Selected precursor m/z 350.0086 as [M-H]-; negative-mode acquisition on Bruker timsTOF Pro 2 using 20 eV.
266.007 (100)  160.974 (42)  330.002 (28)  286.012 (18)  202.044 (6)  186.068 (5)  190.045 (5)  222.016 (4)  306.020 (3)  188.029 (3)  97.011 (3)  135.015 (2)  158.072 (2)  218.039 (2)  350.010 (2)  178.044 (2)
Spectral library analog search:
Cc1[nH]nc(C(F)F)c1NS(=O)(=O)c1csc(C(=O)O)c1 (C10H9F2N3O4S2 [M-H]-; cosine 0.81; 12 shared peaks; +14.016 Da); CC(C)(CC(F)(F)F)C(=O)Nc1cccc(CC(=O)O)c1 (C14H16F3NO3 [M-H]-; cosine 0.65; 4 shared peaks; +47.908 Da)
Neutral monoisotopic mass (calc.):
351.0159
Candidate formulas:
C11H11F2N3O4S2 (-0.1 ppm), C8H16Cl2FN5OS2 (+0.4 ppm), C12H15FNO4PS2 (-1.5 ppm), C12H10ClF3N3O2P (+2.1 ppm); 122 CHNOPSFCl formulas within 10 ppm
Which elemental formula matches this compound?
C11H11F2N3O4S2
Losses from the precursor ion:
FH (hydrogen fluoride) to 330.002; CO2 (carbon dioxide) to 306.020
Propose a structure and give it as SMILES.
Cc1[nH]nc(C(F)F)c1NS(=O)(=O)c1cc(C(=O)O)sc1C
